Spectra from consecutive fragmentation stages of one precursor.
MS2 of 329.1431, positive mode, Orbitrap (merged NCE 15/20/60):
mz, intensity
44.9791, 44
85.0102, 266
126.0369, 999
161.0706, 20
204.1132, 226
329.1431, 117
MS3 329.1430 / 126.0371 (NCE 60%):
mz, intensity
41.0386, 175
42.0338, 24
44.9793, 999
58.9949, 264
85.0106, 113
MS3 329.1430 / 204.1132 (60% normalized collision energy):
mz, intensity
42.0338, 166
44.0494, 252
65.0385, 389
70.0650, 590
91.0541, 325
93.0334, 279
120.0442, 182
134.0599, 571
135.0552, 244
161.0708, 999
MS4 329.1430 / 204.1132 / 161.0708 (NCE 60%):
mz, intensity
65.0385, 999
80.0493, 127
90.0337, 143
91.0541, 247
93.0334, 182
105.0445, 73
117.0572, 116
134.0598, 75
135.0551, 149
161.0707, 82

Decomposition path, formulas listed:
C17H21N4OS+, minus C11H13N3O gives C6H8NS+
C17H21N4OS+, minus C6H7NS gives C11H14N3O+, minus C2H5N gives C9H9N2O+
Adduct	[M+H]+
Formula	C17H20N4OS
Smiles	Cc1nc(C)c(CN2CCN(c3nc4ccccc4o3)CC2)s1
